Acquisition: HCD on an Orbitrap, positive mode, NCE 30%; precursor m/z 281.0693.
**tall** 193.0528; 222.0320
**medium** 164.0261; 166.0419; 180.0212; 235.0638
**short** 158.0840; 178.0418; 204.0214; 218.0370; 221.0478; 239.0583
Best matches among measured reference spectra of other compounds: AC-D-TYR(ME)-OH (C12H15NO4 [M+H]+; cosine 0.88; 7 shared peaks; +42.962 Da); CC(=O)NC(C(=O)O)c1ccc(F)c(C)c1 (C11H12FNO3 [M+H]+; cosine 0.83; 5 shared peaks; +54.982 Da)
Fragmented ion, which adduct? [M+H]+
Which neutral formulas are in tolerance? C10H16O7S (+1.2 ppm), C13H13ClN2O3 (+2.0 ppm), C10H14ClFN2O4 (-2.1 ppm), C12H13N2O4P (+2.6 ppm); 21 CHNOPSFCl formulas within 5 ppm
What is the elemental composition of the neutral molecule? C13H13ClN2O3
Write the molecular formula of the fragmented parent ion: C13H14ClN2O3+
Neutral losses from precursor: CH2O2 (formic acid (or H2O + CO)) to 235.0638
Rings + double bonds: 8
What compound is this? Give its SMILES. CC(=O)NC(Cc1c[nH]c2c(Cl)cccc12)C(=O)O
